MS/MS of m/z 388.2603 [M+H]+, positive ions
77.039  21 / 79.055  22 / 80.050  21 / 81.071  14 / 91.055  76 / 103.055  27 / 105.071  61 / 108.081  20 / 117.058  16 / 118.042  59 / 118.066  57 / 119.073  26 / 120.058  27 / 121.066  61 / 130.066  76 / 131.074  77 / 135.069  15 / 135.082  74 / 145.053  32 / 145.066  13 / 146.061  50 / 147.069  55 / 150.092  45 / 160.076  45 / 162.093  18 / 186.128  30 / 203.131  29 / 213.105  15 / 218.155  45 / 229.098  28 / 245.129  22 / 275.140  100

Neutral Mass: 387.2522
Formula: C22H33N3O3
Diagnostic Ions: 91.055 = benzyl/tropylium
Smiles: COc1ccccc1C(CNC(=O)C1(C2(O)CNC2)CCC1)N1CCCCC1
Instrument: Bruker timsTOF Pro 2
Collision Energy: 60 eV
Ccs: 196.0
